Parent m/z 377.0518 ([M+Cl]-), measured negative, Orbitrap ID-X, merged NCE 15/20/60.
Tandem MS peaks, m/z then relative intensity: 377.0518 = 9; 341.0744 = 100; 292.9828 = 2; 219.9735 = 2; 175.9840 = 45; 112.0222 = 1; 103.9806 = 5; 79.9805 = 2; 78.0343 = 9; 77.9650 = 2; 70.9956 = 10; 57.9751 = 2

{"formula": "C13H18N4O3S2", "smiles": "Cc1cc(S(N)(=O)=O)sc1C(=O)NCCCn1ccnc1C"}
